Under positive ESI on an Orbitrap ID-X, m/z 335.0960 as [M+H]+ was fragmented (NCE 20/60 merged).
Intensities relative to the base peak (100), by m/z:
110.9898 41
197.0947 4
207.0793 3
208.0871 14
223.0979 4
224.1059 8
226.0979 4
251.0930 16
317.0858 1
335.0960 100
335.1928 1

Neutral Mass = 334.0888
Precursor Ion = C18H15N4OS+
Fragments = 251.0930 C14H11N4O+, 208.0871 C13H10N3+, 110.9898 C5H3OS+
Formula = C18H14N4OS
Rdbe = 14
Groups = amide; benzene ring; thiophene; imidazole; pyrimidine
Smiles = Cc1c(-c2cccc(NC(=O)c3cccs3)c2)nc2ncccn12
